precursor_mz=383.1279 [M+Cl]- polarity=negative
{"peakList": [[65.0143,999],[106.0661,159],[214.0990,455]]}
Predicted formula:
C20H20N4O2
Can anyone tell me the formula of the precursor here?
C20H20ClN4O2-
Molecular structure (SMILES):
c1ccc(C)c(NC(=O)c2cc(C(=O)Nc3ccccc3C)nn2C)c1
Instrument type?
Orbitrap ID-X
Collision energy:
60% (normalized)
